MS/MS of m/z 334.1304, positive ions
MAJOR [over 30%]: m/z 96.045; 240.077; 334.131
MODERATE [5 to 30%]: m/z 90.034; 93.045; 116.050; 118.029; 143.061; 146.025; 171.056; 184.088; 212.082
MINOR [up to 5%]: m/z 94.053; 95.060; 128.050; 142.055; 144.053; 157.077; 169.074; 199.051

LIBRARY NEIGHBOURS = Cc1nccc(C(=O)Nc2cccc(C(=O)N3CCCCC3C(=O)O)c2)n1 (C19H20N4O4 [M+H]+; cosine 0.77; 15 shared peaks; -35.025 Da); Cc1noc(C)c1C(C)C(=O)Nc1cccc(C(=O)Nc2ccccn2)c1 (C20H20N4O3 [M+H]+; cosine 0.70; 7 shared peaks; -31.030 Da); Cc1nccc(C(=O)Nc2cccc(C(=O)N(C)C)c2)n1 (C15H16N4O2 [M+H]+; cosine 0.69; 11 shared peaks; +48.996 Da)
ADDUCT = [M+H]+
FORMULA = C18H15N5O2
PRECURSOR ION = C18H16N5O2+
SMILES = Cc1nccc(C(=O)Nc2cccc(C(=O)Nc3ccccn3)c2)n1
INSTRUMENT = Bruker timsTOF Pro 2
COLLISION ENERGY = stepped 20/40/60 eV
CCS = 190.3
